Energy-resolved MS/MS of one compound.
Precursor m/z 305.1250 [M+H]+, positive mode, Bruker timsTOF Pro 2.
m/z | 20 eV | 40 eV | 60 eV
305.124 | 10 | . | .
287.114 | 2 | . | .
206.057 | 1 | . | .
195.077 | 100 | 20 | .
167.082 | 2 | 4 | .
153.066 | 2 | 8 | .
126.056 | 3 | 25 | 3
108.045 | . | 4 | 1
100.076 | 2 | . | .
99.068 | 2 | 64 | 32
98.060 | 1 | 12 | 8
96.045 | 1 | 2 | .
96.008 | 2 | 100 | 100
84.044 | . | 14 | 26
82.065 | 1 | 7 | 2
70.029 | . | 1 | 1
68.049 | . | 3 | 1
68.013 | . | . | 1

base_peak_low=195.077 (C9H11N2O3+); base_peak_high=96.008 (C4H2NO2+)
FRAGMENTS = 195.077 C9H11N2O3+, 126.056 C6H8NO2+, 98.060 C5H8NO+, 96.008 C4H2NO2+, 84.044 C4H6NO+
FORMULA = C14H16N4O4
SMILES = CC1OCCN(C(=O)c2ccon2)C1c1nc(C2CC2)no1
